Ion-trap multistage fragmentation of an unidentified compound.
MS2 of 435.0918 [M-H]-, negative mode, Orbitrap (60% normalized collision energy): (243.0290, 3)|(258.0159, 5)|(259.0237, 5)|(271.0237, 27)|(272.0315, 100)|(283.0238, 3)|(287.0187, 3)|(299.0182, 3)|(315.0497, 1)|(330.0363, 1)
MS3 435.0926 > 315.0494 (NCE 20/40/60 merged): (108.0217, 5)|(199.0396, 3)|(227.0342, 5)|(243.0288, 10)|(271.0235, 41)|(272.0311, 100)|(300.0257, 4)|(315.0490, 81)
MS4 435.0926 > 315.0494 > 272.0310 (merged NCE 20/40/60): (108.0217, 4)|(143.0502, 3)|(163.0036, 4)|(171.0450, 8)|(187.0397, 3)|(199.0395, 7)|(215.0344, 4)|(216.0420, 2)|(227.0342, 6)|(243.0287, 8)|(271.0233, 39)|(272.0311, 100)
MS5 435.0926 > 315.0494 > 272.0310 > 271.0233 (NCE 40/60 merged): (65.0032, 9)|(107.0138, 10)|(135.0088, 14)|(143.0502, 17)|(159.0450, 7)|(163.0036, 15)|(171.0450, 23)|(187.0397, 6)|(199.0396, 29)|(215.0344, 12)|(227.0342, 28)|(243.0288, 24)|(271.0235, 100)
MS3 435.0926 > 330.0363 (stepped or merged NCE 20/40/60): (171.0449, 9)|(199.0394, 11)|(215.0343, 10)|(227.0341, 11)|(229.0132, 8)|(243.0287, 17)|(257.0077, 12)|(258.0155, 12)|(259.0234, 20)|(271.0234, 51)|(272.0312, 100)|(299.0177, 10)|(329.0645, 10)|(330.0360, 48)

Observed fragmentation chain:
C20H19O11- -(C4H8O4)-> C16H11O7- -(C2H3O)-> C14H8O6- -(H)-> C14H7O6-
C20H19O11- -(C4H9O3)-> C16H10O8-
1. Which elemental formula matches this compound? C20H20O11
2. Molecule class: 1-benzopyrans
3. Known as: Irisxanthone
4. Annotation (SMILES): COc1c(O)ccc2c(=O)c3c(O)c(C4OC(CO)C(O)C(O)C4O)c(O)cc3oc12
